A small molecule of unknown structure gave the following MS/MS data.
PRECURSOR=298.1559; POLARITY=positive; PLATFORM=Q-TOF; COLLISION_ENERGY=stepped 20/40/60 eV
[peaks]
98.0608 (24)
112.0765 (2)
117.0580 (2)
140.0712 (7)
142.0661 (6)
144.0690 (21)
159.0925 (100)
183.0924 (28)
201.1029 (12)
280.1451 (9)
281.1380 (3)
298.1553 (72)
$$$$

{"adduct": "[M+H]+", "precursor_ion": "C17H20N3O2+", "formula": "C17H19N3O2", "rdbe": "10", "groups": "amide; lactam; benzene ring; pyridine", "smiles": "Cc1cc(NC(=O)CC2CCCC(=O)N2)c2ncccc2c1"}
